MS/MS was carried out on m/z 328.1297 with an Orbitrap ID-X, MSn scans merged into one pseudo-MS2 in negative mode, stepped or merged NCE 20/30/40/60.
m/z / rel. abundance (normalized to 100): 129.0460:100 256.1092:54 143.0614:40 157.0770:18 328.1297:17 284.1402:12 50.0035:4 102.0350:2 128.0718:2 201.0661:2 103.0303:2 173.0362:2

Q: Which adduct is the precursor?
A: [M-H]-
Q: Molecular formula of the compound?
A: C17H19N3O4
Q: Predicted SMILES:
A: O=C(O)CCN(C(=O)c1nccc2cccnc12)C1CCOCC1
